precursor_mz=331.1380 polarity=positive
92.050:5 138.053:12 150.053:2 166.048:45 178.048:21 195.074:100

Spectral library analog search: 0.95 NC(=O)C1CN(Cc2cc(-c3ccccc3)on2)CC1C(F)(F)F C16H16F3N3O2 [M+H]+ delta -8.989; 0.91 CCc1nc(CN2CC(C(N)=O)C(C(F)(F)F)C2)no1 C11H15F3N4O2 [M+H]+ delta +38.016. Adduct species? [M+H]+. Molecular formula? C14H17F3N4O2. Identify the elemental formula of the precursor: C14H18F3N4O2+. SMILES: NC(=O)C1CN(CC(=O)NCc2cccnc2)CC1C(F)(F)F. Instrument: Bruker timsTOF Pro 2. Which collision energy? 40 eV. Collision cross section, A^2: 166.9.
